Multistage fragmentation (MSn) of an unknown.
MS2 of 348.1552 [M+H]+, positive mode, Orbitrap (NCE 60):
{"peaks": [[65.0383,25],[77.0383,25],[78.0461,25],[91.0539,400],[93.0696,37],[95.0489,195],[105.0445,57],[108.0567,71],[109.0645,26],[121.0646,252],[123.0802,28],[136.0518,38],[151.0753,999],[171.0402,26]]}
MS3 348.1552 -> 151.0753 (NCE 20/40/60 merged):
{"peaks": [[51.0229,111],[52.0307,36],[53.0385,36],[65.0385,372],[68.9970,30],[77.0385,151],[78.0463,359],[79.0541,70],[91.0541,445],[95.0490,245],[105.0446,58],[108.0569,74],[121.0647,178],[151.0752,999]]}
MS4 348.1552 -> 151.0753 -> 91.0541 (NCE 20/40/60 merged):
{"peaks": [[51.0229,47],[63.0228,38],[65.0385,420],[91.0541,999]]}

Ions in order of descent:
C17H22N3O5+ -(C8H11N3O3)-> C9H11O2+ -(C2H4O2)-> C7H7+
Formula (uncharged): C17H21N3O5. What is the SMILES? CCOC(=O)c1cc(C(=O)NCc2cc(OC)cc(OC)c2)nn1C.
